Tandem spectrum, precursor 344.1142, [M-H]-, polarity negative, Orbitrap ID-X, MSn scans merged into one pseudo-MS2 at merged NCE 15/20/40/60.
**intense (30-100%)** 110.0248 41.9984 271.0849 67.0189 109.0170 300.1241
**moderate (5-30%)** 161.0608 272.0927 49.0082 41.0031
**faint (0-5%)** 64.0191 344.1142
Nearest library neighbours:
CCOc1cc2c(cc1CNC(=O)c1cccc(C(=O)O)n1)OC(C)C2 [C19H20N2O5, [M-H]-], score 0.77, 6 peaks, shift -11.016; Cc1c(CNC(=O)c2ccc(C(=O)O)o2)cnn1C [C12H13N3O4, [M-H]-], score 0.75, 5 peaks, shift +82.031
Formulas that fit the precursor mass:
C10H21ClFN5O5 (-0.1 ppm), C14H15F4N5O (+0.6 ppm), C18H19NO6 (+0.7 ppm), C12H20N5O5P (+3.7 ppm); 33 CHNOPSFCl formulas within 5 ppm
What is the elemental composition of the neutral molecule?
C18H19NO6
Assigned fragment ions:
271.0849 C15H13NO4-, 110.0248 C5H4NO2-, 109.0170 C5H3NO2-, 67.0189 C4H3O-, 41.9984 CNO-
Structure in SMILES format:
CCOc1cc2c(cc1CNC(=O)c1ccc(C(=O)O)o1)OC(C)C2
State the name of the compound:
5-{[(5-ethoxy-2-methyl-2,3-dihydro-1-benzofuran-6-yl)methyl]carbamoyl}furan-2-carboxylic acid
